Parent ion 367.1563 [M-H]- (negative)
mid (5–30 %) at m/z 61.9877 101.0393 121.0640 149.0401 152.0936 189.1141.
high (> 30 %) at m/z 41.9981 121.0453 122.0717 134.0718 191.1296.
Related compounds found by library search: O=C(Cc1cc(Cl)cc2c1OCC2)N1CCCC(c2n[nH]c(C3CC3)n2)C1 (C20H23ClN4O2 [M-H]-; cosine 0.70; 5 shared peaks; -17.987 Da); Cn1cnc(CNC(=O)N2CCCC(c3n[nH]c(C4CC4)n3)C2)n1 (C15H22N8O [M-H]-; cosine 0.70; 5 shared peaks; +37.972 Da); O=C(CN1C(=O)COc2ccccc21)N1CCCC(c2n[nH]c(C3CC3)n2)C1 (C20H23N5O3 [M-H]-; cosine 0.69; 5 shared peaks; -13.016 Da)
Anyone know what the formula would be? C20H21FN4O2
What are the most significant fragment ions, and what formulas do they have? 191.1296 C10H15N4-, 122.0717 C6H8N3-, 121.0453 C8H6F-
To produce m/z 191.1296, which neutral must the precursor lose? C10H5FO2
Characteristic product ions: 41.9981 = cyanate
functional_groups: amide; benzene ring; piperidine; furan; aryl fluoride
Enter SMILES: Cc1c(C(=O)N2CCCC(c3n[nH]c(C4CC4)n3)C2)oc2ccc(F)cc12
Instrument: Orbitrap ID-X
Collision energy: NCE 60%
